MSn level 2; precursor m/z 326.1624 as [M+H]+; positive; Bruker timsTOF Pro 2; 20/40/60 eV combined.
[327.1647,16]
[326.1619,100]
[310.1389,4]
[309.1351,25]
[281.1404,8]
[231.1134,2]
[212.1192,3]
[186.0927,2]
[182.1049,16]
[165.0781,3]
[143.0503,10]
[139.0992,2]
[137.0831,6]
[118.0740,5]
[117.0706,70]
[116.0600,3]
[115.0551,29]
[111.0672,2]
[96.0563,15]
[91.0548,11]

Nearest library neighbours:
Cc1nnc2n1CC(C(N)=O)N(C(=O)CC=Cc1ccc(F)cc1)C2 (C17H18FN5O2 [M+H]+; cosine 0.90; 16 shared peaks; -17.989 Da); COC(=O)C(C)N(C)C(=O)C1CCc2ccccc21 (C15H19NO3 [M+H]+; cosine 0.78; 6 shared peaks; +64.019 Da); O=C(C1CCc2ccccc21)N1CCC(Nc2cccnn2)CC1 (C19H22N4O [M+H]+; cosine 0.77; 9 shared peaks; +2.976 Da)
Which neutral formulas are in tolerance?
C17H19N5O2 (+3.8 ppm), C17H27NOS2 (+5.3 ppm), C13H25ClFN3O3 (-5.3 ppm), C12H17F2N9 (-7.3 ppm); 28 CHNOPSFCl formulas within 10 ppm
Predicted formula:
C17H19N5O2
Q: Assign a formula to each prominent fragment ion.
309.1351 C17H17N4O2+; 117.0706 C9H9+; 115.0551 C9H7+
Neutral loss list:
H3N (ammonia) to 309.1351
Marker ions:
91.0548 = benzyl/tropylium
Determine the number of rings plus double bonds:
11
What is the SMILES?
C1c2ccccc2CC1C(=O)N1Cc2nnc(C)n2CC1C(N)=O
